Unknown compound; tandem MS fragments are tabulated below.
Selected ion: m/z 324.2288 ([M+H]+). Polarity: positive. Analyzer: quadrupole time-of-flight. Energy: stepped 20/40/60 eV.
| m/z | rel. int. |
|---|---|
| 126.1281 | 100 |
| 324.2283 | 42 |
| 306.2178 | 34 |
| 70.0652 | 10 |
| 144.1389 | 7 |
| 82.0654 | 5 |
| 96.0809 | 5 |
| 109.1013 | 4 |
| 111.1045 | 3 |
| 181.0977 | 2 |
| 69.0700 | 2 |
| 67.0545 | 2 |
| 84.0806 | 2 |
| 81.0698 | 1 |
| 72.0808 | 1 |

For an [M+H]+ ion, the uncharged species has mass 324.2288 - 1.0073 = 323.2215 Da.
15 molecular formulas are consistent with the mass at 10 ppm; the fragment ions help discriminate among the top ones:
C10H29N9OS -0.2 ppm, 100%
C17H29N3O3 +2.0 ppm, 100%
C12H30ClN7O +4.6 ppm, 90%
C11H30N7O2P +5.1 ppm, 99%
C10H26FN9O2 +6.7 ppm, 99%
Result: C17H29N3O3 (+2.0 ppm, RDBE 5). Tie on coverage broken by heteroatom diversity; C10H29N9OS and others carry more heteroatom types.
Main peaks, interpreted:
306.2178 C17H28N3O2+, loss of water (H2O)
144.1389 C8H18NO+, loss of C9H12N2O2
126.1281 C8H16N+, loss of C9H14N2O3
111.1045 C7H13N+, loss of C10H17N2O3
109.1013 C8H13+, loss of C9H17N3O3
96.0809 C6H10N+, loss of C11H20N2O3
82.0654 C5H8N+, loss of C12H22N2O3
70.0652 C4H8N+, loss of C13H22N2O3
Assign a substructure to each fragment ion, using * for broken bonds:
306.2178 *C(C)(C)CN(CC(*)(C)C)C(=O)NCCCc1c(C)noc1C
144.1389 *N1CC(C)(C)OC(C)(C)C1
In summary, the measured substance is Cc1noc(C)c1CCCNC(=O)N1CC(C)(C)OC(C)(C)C1, of composition C17H29N3O3.
